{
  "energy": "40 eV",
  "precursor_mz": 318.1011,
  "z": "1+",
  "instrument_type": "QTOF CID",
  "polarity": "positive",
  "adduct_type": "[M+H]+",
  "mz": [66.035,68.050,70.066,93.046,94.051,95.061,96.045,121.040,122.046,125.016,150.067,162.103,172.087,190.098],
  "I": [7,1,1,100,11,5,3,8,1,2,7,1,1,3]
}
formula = C16H16ClN3O2
smiles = Cc1cc(C(=O)N2CCC(Oc3ccccc3Cl)C2)ncn1
